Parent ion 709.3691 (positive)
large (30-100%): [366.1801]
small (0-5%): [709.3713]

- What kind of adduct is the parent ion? [2M+Na]+
- Predicted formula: C19H25N3O3
- MS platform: Bruker timsTOF Pro 2
- Which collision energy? 20/40/60 eV combined
- CCS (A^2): 271.4
